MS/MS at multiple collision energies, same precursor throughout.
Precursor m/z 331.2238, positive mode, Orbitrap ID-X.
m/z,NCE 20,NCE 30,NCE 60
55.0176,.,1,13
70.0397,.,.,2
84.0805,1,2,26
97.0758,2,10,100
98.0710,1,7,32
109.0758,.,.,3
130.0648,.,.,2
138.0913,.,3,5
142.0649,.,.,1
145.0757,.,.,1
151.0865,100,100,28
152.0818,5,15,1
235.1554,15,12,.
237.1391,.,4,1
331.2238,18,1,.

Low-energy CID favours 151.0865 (C8H11N2O+), whereas high-energy CID favours 97.0758 (C5H9N2+).
1. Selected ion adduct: [M+H]+
2. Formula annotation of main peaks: 235.1554 C12H19N4O+, 152.0818 C7H10N3O+, 151.0865 C8H11N2O+, 98.0710 C4H8N3+, 97.0758 C5H9N2+, 84.0805 C5H10N+, 55.0176 C3H3O+
3. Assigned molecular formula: C17H26N6O
4. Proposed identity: 3-(3,5-DIMETHYL-1H-PYRAZOL-1-YL)-1-[2-(4-ETHYL-4H-1,2,4-TRIAZOL-3-YL)PIPERIDIN-1-YL]PROPAN-1-ONE
5. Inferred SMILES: CCn1cnnc1C1CCCCN1C(=O)CCn1nc(C)cc1C
